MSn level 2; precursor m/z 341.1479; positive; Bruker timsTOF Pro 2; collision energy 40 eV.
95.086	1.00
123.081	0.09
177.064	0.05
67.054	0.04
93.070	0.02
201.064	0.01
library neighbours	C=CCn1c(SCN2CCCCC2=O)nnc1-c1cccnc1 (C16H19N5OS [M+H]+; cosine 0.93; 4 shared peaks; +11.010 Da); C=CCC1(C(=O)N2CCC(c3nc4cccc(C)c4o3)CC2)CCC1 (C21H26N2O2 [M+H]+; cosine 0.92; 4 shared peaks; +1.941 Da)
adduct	[M+H]+
neutral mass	340.1399
formula	C17H19F3N2O2
precursor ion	C17H20F3N2O2+
fragments	177.064 C7H8F3N2+; 95.086 C7H11+; 67.054 C5H7+
rdbe	8
smiles	CC(=O)Nc1ccc(C(F)(F)F)cc1NC(=O)C1CC2CCC1C2
